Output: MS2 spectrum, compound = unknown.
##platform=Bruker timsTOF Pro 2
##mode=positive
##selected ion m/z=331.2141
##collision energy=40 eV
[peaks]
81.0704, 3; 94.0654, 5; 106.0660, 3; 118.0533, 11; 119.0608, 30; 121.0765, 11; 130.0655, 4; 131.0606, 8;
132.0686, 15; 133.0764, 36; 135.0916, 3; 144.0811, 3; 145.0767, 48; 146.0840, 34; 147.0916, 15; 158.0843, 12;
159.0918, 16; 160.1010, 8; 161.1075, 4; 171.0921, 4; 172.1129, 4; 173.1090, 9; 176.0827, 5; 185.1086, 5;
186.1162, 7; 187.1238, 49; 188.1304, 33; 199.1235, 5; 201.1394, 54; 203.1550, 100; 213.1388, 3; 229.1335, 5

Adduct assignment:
[M+H]+
Precursor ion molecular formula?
C18H27N4O2+
Top-ranked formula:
C18H26N4O2
Ring/double-bond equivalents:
8
What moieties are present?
methoxy, aniline nitrogen, benzene ring
Translate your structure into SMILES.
COC(C)c1noc(CNc2ccccc2N2CCCCCC2)n1
Annotated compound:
2-(azepan-1-yl)-N-{[3-(1-methoxyethyl)-1,2,4-oxadiazol-5-yl]methyl}aniline
